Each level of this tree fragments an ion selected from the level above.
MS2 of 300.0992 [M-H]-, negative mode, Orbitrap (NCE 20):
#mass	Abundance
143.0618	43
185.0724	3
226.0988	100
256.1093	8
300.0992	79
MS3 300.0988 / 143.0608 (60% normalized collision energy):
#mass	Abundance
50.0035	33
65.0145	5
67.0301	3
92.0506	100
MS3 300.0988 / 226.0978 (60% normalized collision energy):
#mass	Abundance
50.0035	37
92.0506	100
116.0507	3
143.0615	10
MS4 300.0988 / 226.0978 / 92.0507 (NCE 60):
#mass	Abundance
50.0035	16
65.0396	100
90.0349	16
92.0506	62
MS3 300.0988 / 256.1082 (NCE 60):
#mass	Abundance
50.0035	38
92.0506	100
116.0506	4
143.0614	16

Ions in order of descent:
C15H14N3O4-, minus C6H7NO4 gives C9H7N2-
C15H14N3O4-, minus C2H2O3 gives C13H12N3O-
C15H14N3O4-, minus CO2 gives C14H14N3O2-
FORMULA	C15H15N3O4
SMILES	O=C(NC1(C(=O)O)CCOC1)c1ccn(-c2ccccc2)n1
